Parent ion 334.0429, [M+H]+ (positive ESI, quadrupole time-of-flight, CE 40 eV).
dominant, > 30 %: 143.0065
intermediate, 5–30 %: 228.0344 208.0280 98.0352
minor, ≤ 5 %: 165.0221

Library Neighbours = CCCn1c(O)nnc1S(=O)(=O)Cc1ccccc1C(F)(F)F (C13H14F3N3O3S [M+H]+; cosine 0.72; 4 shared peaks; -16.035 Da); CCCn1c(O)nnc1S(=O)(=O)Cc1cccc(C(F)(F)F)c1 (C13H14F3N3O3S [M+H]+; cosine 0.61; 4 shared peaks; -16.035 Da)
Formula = C12H13ClFN3O3S
Fragments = 143.0065 C7H5ClF+; 98.0352 C3H4N3O+
Smiles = CCCn1c(O)nnc1S(=O)(=O)Cc1ccc(F)cc1Cl
